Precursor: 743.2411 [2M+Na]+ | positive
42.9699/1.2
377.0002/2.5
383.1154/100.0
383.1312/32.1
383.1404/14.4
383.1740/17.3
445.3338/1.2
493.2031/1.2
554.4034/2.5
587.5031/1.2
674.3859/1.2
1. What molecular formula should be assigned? C17H20N4O3S
2. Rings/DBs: 10
3. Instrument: Bruker timsTOF Pro 2
4. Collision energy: 40 eV
5. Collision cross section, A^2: 274.6
